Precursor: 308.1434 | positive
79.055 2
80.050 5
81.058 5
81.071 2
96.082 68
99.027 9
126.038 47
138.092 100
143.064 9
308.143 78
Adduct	[M+H]+
Candidate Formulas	C15H21N3O2S (+2.2 ppm), C10H16F3N7O (-2.3 ppm), C12H19F2N3O4 (+5.7 ppm); 30 CHNOPSFCl formulas within 10 ppm
Formula	C15H21N3O2S
Fragments	143.064 C6H11N2S+; 138.092 C8H12NO+; 126.038 C6H8NS+; 96.082 C6H10N+; 80.050 C5H6N+
Smiles	n1cc(CC)sc1CNC(=O)C(C)(C)c1c(C)noc1C
Instrument	Bruker timsTOF Pro 2
Collision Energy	stepped 20/40/60 eV
Ccs	175.1
